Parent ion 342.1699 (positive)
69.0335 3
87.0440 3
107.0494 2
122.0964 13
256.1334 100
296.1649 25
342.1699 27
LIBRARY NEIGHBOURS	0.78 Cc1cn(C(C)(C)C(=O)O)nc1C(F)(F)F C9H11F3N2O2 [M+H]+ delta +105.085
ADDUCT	[M+H]+
NEUTRAL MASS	341.1627
CANDIDATE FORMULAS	C20H23NO4 (-0.2 ppm), C12H25ClFN5O3 (-1.1 ppm), C13H29ClN3O3P (-2.6 ppm), C21H19N5 (-4.2 ppm); 22 CHNOPSFCl formulas within 5 ppm
FORMULA	C20H23NO4
FRAGMENTS	296.1649 C19H22NO2+; 256.1334 C16H18NO2+; 122.0964 C8H12N+
DIAGNOSTIC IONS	107.0494 = hydroxybenzyl
CLASS	Benzenoids > Benzene and substituted derivatives > Phenoxyacetic acid derivatives
NAME	Efaproxiral
SMILES	C(C)(C)(Oc1ccc(CC(=O)Nc2cc(C)cc(C)c2)cc1)C(=O)O
INSTRUMENT	Orbitrap ID-X
COLLISION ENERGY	NCE 20
